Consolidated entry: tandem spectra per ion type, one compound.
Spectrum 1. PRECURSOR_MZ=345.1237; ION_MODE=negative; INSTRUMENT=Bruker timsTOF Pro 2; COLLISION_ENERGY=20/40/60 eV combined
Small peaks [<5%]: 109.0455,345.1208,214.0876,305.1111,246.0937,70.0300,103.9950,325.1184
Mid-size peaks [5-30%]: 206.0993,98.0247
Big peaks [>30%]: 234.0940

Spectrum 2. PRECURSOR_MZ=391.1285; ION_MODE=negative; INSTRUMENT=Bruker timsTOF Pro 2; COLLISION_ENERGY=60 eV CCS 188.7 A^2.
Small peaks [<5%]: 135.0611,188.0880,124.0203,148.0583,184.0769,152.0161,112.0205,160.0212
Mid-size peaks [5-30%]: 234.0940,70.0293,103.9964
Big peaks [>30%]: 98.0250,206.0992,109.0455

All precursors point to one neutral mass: 346.1310 from 345.1237 as [M-H]-, 346.1303 from 391.1285 as [M+HCOO]-.
{"formula": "C16H18F4N2O2", "fragments": "from the [M+HCOO]- precursor, 234.0940 C13H13FNO2-, 206.0992 C12H13FNO-, 109.0455 C7H6F-, 98.0250 C4H4NO2-, 70.0293 C3H4NO-", "smiles": "O=C(NCCCc1cccc(F)c1)C1CC(=O)N(CC(F)(F)F)C1"}
